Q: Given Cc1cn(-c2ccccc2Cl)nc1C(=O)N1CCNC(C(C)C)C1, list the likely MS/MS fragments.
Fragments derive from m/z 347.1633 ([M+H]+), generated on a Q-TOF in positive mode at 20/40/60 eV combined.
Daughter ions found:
111.0002(5) <C6H4Cl+>
128.0519(2)
138.0114(6)
155.0611(25) <C10H7N2+>
218.0489(24) <C11H9ClN3+>
219.0335(100) <C11H8ClN2O+>
262.0753(47) <C13H13ClN3O+>
291.1014(2) <C14H16ClN4O+>
304.1218(2) <C16H19ClN3O+>
329.1543(3) <C18H22ClN4+>
347.1639(57) <C18H24ClN4O+>
